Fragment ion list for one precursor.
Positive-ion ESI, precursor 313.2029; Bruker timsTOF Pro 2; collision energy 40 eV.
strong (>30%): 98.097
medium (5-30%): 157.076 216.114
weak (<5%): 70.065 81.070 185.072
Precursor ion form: [M+H]+
Candidate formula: C18H24N4O
Structure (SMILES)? CN(C(=O)Cc1ccc(-n2cccn2)cc1)C1CCCNCC1
